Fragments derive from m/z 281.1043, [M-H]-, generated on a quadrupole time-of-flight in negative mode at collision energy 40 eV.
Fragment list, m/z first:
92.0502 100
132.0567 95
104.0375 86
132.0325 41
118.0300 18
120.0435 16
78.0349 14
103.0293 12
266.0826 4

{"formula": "C15H14N4O2", "smiles": "COc1cccc(-c2noc(NCc3ccncc3)n2)c1"}
